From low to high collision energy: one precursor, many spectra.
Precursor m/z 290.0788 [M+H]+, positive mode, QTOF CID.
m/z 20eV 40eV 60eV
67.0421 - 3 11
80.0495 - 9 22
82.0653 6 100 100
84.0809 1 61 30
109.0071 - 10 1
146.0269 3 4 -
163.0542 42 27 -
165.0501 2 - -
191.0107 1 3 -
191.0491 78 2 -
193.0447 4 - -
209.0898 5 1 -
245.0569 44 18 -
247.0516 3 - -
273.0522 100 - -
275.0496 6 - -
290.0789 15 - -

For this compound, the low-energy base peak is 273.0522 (C8H12F3N2O3S+) and the high-energy base peak is 82.0653 (C5H8N+).
FRAGMENTS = 273.0522 C8H12F3N2O3S+; 245.0569 C7H12F3N2O2S+; 191.0491 C6H11N2O3S+; 163.0542 C5H11N2O2S+; 84.0809 C5H10N+; 82.0653 C5H8N+; 80.0495 C5H6N+; 67.0421 C4H5N+
FORMULA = C8H14F3N3O3S
SMILES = O=C(NCC(F)(F)F)C1CCN(S(N)(=O)=O)CC1
